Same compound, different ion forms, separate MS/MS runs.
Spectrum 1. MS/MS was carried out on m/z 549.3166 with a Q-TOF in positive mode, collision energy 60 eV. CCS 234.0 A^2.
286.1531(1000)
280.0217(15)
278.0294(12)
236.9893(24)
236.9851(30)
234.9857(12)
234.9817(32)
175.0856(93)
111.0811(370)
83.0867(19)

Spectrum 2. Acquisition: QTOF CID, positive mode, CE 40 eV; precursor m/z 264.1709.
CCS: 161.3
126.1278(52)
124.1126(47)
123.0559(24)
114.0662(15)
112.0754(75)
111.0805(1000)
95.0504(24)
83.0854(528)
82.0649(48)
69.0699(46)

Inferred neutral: 263.1637 from 549.3166 as [2M+Na]+; 263.1636 from 264.1709 as [M+H]+
Q: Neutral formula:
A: C14H21N3O2
Q: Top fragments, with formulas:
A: from the [M+H]+ precursor, 126.1278 C8H16N+; 112.0754 C6H10NO+; 111.0805 C7H11O+; 83.0854 C6H11+; 82.0649 C5H8N+
Q: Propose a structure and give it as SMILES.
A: CCCC1(C(=O)N(C)Cc2noc(C3CC3)n2)CC1
Q: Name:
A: N-[(5-cyclopropyl-1,2,4-oxadiazol-3-yl)methyl]-N-methyl-1-propylcyclopropane-1-carboxamide
